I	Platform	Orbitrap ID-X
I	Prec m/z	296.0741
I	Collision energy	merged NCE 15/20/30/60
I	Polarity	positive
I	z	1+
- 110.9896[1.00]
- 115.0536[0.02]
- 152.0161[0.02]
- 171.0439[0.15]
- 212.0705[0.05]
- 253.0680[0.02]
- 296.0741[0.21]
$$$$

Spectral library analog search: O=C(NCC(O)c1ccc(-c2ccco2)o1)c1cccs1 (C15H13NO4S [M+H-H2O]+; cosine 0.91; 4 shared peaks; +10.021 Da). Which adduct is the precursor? [M+H-H2O]+. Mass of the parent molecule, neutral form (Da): 313.0773. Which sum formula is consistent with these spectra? C17H15NO3S. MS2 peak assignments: 212.0705 C13H10NO2+, 171.0439 C11H7O2+, 110.9896 C5H3OS+. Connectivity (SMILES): O=C(NCC(O)c1ccc(-c2ccco2)cc1)c1cccs1.
